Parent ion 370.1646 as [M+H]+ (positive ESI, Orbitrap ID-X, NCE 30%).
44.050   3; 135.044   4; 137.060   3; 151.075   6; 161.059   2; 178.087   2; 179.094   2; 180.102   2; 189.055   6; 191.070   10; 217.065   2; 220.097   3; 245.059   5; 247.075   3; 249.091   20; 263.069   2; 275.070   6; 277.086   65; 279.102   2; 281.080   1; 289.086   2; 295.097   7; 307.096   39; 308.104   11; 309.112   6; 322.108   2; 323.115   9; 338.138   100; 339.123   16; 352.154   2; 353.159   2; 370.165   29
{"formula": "C21H23NO5", "fragments": "338.138 C20H20NO4+, 307.096 C19H15O4+, 277.086 C18H13O3+", "neutral_losses": "CH4O (methanol) to 338.138", "rdbe": "11", "np_class": "Alkaloids > Tyrosine alkaloids", "smiles": "COc1cc2c(cc1O)C1(OC)Cc3ccc4c(c3C1N(C)CC2)OCO4", "name": "Fumaritridine", "reported_from": "Fumaria rostellata"}
